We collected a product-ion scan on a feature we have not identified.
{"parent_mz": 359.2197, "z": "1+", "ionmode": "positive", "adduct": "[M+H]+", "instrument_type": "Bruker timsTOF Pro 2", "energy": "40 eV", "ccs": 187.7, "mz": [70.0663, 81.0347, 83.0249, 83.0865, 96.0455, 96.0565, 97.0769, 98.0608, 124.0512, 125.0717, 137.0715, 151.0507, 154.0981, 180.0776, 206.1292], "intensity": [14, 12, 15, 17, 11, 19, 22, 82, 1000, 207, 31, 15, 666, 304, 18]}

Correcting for [M+H]+, the parent compound comes out at 359.2197 - 1.0073 = 358.2124 Da.
Taking C18H26N6O2 from the 41 candidates at 10 ppm (+2.0 ppm error, RDBE 9).
Interpreting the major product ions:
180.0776 C8H10N3O2+, loss of C10H17N3
154.0981 C7H12N3O+, loss of C11H15N3O
125.0717 C6H9N2O+, loss of C12H18N4O
124.0512 C5H6N3O+, loss of C13H21N3O
98.0608 C5H8NO+, loss of C13H19N5O
Cleaved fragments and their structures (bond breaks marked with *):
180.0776 *C(=O)N1CCC(c2nc(C)no2)C1
154.0981 *N1CCC(c2nc(C)no2)C1
124.0512 *C(=O)Nc1nn(*)cc1C
98.0608 *C(=O)N1CCC(*)C1
ID: Cc1noc(C2CCN(C(=O)Nc3nn(C4CCCCC4)cc3C)C2)n1  FORMULA: C18H26N6O2
